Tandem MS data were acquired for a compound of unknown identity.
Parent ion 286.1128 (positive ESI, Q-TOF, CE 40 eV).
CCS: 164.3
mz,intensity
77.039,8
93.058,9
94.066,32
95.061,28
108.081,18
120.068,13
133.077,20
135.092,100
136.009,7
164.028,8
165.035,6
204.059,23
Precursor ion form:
[M+H]+
Suggest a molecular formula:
C14H15N5S
Report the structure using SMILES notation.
Cn1cc(C2CCCN2c2ncnc3sccc23)cn1
